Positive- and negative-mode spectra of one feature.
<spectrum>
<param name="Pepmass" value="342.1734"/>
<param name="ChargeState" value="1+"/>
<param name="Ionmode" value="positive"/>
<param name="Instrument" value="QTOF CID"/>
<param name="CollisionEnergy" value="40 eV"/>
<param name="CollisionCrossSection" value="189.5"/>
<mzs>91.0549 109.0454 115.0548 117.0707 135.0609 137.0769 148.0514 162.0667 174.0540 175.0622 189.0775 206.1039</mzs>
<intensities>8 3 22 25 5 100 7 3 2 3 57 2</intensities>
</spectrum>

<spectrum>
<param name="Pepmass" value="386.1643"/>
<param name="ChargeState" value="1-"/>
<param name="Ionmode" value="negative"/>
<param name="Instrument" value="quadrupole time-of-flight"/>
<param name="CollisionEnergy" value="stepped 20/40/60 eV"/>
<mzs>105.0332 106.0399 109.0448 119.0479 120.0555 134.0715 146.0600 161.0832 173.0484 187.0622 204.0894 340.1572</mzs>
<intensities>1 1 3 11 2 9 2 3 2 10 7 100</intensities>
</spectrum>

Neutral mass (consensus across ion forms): 341.1661 from 342.1734 as [M+H]+, 341.1661 from 386.1643 as [M+HCOO]-
Neutral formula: C18H20FN5O. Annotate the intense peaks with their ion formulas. from the [M+HCOO]- precursor, 340.1572 C18H19FN5O-, 204.0894 C9H10N5O-, 187.0622 C9H7N4O-, 161.0832 C8H9N4-, 134.0715 C7H8N3-. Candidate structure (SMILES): Cc1cc(F)ccc1C(C)NC(=O)c1cn(C)nc1-c1cnn(C)c1.
